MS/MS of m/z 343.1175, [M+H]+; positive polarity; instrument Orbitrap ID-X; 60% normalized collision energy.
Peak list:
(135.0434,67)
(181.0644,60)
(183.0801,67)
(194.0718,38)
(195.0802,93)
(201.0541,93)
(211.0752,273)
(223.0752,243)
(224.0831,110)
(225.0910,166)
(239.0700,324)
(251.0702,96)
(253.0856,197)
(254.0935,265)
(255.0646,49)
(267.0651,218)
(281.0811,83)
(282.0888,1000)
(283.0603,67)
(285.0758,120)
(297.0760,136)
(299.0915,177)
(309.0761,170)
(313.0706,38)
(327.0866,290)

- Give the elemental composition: C19H18O6
- So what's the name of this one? Tetramethylkaempferol
- What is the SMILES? COc1ccc(-c2oc3cc(OC)cc(OC)c3c(=O)c2OC)cc1
- Most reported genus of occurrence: Kaempferia
